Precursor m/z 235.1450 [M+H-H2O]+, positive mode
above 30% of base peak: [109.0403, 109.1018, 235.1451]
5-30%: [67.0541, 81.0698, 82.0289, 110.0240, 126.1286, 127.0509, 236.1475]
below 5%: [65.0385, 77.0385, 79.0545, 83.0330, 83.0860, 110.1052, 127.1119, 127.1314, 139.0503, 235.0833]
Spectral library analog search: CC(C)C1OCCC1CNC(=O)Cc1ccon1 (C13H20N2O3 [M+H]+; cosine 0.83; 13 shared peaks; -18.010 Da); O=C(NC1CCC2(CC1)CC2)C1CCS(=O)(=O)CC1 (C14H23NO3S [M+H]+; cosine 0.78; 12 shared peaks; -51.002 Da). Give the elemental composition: C13H20N2O3. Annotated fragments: 126.1286 C8H16N+; 110.0240 C5H4NO2+; 109.1018 C8H13+; 109.0403 C5H5N2O+; 82.0289 C4H4NO+. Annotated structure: O=C(Cc1ccon1)NC1CCCCCC1CO. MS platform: Bruker timsTOF Pro 2. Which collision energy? stepped 20/40/60 eV. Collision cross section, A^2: 150.2.
